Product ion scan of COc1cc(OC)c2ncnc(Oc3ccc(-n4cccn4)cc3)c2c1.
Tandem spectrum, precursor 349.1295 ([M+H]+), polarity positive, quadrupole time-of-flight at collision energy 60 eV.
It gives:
263.093	88
176.036	78
170.072	75
148.040	62
143.061	55
133.017	83
122.025	100
94.029	41
